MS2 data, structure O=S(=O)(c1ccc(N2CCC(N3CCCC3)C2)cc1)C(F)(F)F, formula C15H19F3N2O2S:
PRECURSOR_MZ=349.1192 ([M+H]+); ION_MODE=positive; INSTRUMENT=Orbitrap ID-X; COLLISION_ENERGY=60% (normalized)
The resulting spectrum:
-----
{70.065, 14%} = C4H8N+
{72.080, 2%} = C4H10N+
{84.080, 19%} = C5H10N+
{96.080, 4%} = C6H10N+
{97.088, 3%} = C6H11N+
{105.057, 30%} = C7H7N+
{119.073, 7%} = C8H9N+
{130.065, 2%} = C9H8N+
{144.080, 4%} = C10H10N+
{145.088, 100%} = C10H11N+
{177.078, 5%}
{188.131, 4%} = C12H16N2+
{238.014, 6%} = C8H7F3NO2S+
-----
